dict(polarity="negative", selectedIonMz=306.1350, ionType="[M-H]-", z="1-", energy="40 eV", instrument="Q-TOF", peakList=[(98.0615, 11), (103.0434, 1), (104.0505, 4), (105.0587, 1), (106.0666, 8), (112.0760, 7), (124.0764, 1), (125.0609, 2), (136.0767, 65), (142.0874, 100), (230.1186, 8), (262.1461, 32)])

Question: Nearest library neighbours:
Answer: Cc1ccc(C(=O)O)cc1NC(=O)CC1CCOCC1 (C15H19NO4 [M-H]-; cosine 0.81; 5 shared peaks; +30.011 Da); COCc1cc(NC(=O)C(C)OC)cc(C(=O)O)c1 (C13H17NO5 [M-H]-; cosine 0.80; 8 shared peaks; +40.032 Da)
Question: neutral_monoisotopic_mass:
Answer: 307.1420
Question: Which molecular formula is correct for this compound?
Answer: C16H21NO5
Question: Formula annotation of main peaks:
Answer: 262.1461 C15H20NO3-, 230.1186 C14H16NO2-, 142.0874 C7H12NO2-, 136.0767 C8H10NO-, 112.0760 C6H10NO-, 106.0666 C7H8N-, 104.0505 C7H6N-, 98.0615 C5H8NO-
Question: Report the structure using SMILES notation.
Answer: O1CCC(C(=O)Nc2cc(COC)cc(C(=O)O)c2)CC1C
